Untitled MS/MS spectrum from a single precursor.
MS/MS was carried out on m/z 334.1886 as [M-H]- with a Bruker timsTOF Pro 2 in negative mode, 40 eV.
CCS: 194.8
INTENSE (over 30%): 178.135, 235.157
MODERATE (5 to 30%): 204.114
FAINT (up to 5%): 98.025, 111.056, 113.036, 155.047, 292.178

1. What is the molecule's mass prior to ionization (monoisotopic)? 335.1957
2. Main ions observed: 235.157 C12H19N4O-, 204.114 C11H14N3O-, 178.135 C10H16N3-
3. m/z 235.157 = C12H19N4O-
4. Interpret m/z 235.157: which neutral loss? C4H5NO2
5. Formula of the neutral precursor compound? C16H25N5O3
6. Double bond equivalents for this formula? 7
7. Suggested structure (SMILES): CC(=O)NCC(=O)NCC(=O)Nc1cc(CC2CCCCC2)n[nH]1
